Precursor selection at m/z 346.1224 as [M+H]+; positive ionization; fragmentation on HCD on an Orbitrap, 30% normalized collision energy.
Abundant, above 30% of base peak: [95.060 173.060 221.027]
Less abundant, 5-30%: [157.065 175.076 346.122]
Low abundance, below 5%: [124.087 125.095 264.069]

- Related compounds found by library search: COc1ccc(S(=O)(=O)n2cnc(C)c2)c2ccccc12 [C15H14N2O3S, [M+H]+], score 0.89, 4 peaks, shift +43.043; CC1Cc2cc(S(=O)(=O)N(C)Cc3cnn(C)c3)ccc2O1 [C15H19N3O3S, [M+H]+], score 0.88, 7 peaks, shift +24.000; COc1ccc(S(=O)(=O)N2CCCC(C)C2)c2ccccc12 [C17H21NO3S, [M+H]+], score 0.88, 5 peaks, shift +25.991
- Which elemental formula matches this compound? C17H19N3O3S
- Label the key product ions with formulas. 221.027 C11H9O3S+, 157.065 C11H9O+, 125.095 C6H11N3+, 124.087 C6H10N3+, 95.060 C5H7N2+
- What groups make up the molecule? methoxy; sulfonamide; benzene ring; pyrazole
- Proposed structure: Cn1cc(CN(C)S(=O)(=O)c2ccc(OC)c3ccccc23)cn1
